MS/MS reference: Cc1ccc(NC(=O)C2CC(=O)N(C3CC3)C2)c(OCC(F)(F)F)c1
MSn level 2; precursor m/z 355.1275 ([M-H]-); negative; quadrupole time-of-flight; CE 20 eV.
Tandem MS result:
# Large [over 30%]
144.045 [C9H6NO-]	164.052 [C9H7FNO-]	295.109 [C17H15N2O3-]	355.128 [C17H18F3N2O3-]
# Medium [5 to 30%]
150.056 [C8H8NO2-]	315.116 [C17H16FN2O3-]	335.122 [C17H17F2N2O3-]
# Small [up to 5%]
116.050 [C8H6N-]	251.119	255.114 [C15H15N2O2-]	267.113 [C16H15N2O2-]
CCS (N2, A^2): 184.1
